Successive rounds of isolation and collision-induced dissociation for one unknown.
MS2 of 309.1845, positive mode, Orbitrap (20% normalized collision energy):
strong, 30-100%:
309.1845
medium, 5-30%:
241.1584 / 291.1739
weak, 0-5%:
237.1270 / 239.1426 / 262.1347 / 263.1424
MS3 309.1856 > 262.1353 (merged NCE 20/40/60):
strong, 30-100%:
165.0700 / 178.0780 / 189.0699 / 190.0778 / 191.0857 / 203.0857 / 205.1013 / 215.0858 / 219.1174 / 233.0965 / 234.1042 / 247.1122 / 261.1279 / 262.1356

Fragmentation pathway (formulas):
C21H25O2+ -(C2H7O)-> C19H18O+
1. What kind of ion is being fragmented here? [M+H]+
2. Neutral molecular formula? C21H24O2
3. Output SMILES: C#CC1(O)CCC2C3CCC4=CC(=O)CCC4=C3C=CC21CC
4. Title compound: Gestrinone
